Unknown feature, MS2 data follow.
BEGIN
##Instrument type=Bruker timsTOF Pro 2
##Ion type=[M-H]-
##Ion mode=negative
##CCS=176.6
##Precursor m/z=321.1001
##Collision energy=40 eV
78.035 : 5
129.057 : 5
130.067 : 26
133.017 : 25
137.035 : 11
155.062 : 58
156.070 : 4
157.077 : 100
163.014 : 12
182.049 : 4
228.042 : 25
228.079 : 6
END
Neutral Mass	322.1066
Precursor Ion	C17H13N4O3-
Formula	C17H14N4O3
Smiles	c1ccc([N+](=O)[O-])cc1NC(=O)c1cccn1Cc1cccnc1
